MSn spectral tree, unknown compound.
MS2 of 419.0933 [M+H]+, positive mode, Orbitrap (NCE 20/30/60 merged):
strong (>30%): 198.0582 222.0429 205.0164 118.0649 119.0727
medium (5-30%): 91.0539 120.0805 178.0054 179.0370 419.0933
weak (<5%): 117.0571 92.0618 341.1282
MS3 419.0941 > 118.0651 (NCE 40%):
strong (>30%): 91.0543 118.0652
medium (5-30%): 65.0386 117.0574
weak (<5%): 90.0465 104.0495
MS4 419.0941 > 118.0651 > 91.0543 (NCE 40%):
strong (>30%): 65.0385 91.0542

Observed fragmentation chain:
C19H20ClN4O3S+ -(C11H12ClN3O3S)-> C8H8N+ -(CHN)-> C7H7+
1. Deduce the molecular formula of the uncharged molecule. C19H19ClN4O3S
2. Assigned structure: c1(C(C)NC(=O)c2cn[nH]c2-c2ccc(Cl)cc2)cccc(NS(C)(=O)=O)c1
